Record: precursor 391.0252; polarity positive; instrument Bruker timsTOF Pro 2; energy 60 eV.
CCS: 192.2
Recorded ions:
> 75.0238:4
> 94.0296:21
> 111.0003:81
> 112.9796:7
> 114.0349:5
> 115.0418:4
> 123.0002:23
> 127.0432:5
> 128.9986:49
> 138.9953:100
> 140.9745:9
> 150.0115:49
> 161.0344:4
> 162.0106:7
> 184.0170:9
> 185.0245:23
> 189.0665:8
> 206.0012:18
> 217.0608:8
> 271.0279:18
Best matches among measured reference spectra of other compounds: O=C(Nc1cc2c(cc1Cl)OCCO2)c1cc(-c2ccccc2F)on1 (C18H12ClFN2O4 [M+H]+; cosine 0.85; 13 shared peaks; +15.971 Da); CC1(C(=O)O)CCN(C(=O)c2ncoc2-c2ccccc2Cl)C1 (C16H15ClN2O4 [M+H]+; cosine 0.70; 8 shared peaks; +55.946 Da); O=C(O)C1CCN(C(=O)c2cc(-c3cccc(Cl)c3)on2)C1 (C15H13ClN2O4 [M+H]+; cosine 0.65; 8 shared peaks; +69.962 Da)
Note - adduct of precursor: [M+H]+
Neutral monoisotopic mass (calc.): 390.0174
Molecular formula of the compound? C18H12Cl2N2O4
Major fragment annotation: 206.0012 C10H5ClNO2+, 150.0115 C8H5ClN+, 138.9953 C7H4ClO+, 123.0002 C7H4Cl+, 111.0003 C6H4Cl+
Annotation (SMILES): O=C(Nc1cc2c(cc1Cl)OCCO2)c1cc(-c2cccc(Cl)c2)on1
